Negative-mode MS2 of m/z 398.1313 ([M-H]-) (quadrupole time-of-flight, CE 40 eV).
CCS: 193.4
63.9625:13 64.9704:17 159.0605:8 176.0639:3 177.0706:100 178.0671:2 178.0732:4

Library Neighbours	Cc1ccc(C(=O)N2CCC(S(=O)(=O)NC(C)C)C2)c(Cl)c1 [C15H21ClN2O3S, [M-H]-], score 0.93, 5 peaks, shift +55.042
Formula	C18H26ClN3O3S
Fragments	177.0706 C6H13N2O2S-, 159.0605 C6H11N2OS-, 64.9704 HO2S-, 63.9625 O2S-
Smiles	CN1CCC(NS(=O)(=O)C2CCCN(C(=O)c3cccc(Cl)c3)C2)CC1
